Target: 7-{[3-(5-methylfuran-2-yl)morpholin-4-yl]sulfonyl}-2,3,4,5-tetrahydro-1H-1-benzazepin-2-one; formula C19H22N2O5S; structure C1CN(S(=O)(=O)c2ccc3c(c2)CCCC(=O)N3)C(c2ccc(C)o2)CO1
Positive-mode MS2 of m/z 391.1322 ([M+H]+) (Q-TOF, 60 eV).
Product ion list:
(105.070 30)
(115.055 45)
(117.058 58)
(118.065 100)
(120.081 30)
(130.066 33)
(131.074 53)
(132.081 82)
(133.065 42)
(143.073 30)
(148.076 30)
(161.084 45)
